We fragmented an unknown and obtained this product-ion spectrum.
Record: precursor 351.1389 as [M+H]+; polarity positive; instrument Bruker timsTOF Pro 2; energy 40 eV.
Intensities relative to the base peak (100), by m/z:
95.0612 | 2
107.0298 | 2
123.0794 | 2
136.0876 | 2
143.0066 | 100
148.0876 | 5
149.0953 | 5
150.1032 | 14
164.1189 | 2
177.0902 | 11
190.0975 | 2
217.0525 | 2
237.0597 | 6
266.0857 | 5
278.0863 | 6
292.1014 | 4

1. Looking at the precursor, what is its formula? C17H21ClFN4O+
2. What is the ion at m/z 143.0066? C7H5ClF+
3. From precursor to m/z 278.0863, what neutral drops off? C3H7NO
4. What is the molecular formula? C17H20ClFN4O
5. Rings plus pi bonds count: 9
6. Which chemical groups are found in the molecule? lactam, secondary amine, benzene ring, pyrazole, aryl fluoride, aryl chloride
7. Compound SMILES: c1cc(Cl)cc(CNC2CCC(=O)N(C)C2c2ccnn2C)c1F
